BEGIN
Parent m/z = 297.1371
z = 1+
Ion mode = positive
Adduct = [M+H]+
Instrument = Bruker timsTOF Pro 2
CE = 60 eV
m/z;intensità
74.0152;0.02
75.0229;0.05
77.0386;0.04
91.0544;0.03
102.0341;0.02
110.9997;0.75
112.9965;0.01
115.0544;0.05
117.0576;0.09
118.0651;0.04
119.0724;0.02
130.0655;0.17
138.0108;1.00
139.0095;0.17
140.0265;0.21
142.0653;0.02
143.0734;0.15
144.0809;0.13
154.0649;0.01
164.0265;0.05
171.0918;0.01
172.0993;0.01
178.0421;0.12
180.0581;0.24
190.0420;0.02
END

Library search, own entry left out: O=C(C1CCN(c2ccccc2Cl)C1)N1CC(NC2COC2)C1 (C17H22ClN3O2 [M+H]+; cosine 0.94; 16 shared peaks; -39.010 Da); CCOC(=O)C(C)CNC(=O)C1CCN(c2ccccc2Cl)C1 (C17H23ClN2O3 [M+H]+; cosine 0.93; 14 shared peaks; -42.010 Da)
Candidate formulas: C15H21ClN2O2 (+2.3 ppm), C13H20N4O2S (-2.9 ppm), C13H26ClO3P (-3.3 ppm), C8H18ClFN8O (+7.5 ppm); 29 CHNOPSFCl formulas within 10 ppm
Molecular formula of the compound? C15H21ClN2O2
Any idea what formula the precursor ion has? C15H22ClN2O2+
What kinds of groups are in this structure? amide; alcohol; aniline nitrogen; benzene ring; pyrrolidine; aryl chloride
Proposed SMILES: CC(C)(CO)NC(=O)C1CCN(c2ccccc2Cl)C1
